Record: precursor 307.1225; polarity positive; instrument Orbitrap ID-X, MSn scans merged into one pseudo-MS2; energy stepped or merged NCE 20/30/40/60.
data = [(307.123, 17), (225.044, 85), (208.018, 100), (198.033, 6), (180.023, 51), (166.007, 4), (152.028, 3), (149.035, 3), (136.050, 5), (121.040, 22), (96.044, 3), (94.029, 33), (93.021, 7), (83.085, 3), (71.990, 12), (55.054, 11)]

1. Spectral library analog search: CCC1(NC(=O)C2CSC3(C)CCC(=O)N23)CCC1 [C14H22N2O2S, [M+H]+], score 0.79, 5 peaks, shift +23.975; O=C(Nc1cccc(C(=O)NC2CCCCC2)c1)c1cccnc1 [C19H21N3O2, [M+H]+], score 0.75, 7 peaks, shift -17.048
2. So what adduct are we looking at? [M+H]+
3. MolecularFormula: C14H18N4O2S
4. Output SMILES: NC(=O)CSc1nnc(-c2ccco2)n1C1CCCCC1
